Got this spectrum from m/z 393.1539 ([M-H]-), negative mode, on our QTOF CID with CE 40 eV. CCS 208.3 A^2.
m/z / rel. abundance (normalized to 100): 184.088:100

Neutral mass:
394.1617
Formula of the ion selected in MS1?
C19H20F3N4O2-
Peak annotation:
184.088 C11H10N3-
Annotation, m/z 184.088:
C11H10N3-
The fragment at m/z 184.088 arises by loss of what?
C8H10F3NO2
Molecular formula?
C19H21F3N4O2
Ring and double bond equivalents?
10
Key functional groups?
urea, benzene ring, pyrimidine, trifluoromethyl
Compound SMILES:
Cc1ccnc(-c2ccc(NC(=O)NC(CC3CCCO3)C(F)(F)F)cc2)n1
